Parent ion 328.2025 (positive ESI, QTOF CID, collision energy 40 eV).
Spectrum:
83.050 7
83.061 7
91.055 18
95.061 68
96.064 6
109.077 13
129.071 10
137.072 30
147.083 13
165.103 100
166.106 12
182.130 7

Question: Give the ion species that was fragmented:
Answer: [M+H]+
Question: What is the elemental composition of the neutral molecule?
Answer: C19H25N3O2
Question: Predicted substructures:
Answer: amide, benzene ring, pyrazole
Question: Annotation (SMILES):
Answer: Cn1cc(C2OCCCC2NC(=O)CCCc2ccccc2)cn1
